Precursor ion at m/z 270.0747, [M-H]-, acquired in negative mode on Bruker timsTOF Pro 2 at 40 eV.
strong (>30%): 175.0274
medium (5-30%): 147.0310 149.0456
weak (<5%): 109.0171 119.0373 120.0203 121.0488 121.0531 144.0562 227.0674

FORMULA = C11H9N7O2
SMILES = Nc1nccnc1C(=O)Nc1nnc(-c2ccco2)[nH]1
